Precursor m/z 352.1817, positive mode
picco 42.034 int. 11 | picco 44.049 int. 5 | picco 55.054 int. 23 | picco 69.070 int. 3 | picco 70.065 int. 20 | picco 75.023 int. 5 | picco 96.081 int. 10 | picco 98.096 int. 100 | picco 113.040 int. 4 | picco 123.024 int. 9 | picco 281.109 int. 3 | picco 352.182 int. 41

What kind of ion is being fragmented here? [M+H]+
Q: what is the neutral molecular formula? C21H22FN3O
Which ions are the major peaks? 98.096 C6H12N+, 96.081 C6H10N+, 70.065 C4H8N+, 55.054 C4H7+, 42.034 C2H4N+
Class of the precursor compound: Organoheterocyclic compounds > Indoles and derivatives > Indoles
Propose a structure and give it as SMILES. CN1CCC(c2c[nH]c3ccc(NC(=O)c4ccc(F)cc4)cc23)CC1
Instrument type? Orbitrap ID-X, MSn scans merged into one pseudo-MS2
Which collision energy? NCE 20/40/45/60 merged
